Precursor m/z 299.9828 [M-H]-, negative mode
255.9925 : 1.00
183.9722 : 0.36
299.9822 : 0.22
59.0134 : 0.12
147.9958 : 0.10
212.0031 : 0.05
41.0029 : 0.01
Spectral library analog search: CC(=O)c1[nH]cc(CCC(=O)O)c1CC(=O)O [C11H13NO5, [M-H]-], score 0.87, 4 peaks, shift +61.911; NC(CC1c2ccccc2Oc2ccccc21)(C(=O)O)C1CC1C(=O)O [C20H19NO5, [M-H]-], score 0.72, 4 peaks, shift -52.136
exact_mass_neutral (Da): 300.9909
MolecularFormula: C12H9Cl2NO4
Identify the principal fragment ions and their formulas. 255.9925 C11H8Cl2NO2-; 183.9722 C8H4Cl2N-; 59.0134 C2H3O2-
Which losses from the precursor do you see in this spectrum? CO2 (carbon dioxide) to 255.9925
So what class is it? Organoheterocyclic compounds > Indoles and derivatives > Indolecarboxylic acids and derivatives
Which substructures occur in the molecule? carboxylic acid; benzene ring; indole; aryl chloride
Propose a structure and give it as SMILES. O=C(O)CCc1c(C(=O)O)[nH]c2cc(Cl)cc(Cl)c12
Instrument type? Orbitrap ID-X
CE: merged NCE 15/20/60
